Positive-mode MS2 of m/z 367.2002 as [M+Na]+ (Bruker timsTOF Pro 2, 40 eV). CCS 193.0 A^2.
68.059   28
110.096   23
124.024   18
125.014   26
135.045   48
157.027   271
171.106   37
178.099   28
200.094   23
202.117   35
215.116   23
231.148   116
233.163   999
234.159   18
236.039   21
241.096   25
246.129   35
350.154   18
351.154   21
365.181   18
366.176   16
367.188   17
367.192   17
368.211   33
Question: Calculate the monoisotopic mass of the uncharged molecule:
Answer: 344.2100
Question: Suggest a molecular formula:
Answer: C20H28N2O3
Question: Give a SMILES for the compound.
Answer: Cc1ccc(O)c(C(=O)N2CCC(NC(=O)C3CCCCC3)CC2)c1
